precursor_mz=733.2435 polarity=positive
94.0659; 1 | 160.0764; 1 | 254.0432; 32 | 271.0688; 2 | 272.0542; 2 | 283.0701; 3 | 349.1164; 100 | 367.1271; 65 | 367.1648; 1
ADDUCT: [2M+H]+
FORMULA: C18H17F3N2O3
FRAGMENTS: 349.1164 C18H16F3N2O2+
SMILES: Cc1oc(-c2cccc(C(F)(F)F)c2)nc1C(=O)N1CC(O)C2(CC2)C1
INSTRUMENT: Bruker timsTOF Pro 2
COLLISION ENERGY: 40 eV
CCS: 259.8
